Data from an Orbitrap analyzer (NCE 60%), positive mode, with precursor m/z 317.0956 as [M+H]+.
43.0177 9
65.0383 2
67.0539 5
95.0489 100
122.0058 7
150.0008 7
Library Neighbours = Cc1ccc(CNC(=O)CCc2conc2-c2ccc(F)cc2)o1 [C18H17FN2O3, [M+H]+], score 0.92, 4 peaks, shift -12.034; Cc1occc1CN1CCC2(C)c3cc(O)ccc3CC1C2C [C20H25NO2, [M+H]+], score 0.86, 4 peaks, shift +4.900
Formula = C16H16N2O3S
Precursor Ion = C16H17N2O3S+
Smiles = Cc1ccc(CN(C)C(=O)c2c(-c3cccs3)noc2C)o1
